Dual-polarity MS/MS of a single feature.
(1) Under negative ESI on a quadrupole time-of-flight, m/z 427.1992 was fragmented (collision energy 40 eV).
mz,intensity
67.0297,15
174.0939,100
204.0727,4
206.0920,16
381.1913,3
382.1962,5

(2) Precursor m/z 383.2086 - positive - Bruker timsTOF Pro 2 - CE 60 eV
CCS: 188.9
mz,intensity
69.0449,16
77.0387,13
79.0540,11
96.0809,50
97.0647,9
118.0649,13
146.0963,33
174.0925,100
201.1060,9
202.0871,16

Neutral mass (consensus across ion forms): 382.2010 from 427.1992 as [M+HCOO]-; 382.2013 from 383.2086 as [M+H]+
1. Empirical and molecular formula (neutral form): C21H26N4O3
2. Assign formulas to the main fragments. from the [M+HCOO]- precursor, 381.1913 C21H25N4O3-; 206.0920 C10H12N3O2-; 174.0939 C11H12NO-; 67.0297 C3H3N2-
3. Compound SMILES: O=C(Cc1cccc(N2CCCC2=O)c1)NC1CC(Cn2ccnc2)CC1O
4. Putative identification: rac-N-[(1R,2R)-2-hydroxy-4-[(1H-imidazol-1-yl)methyl]cyclopentyl]-2-[3-(2-oxopyrrolidin-1-yl)phenyl]acetamide
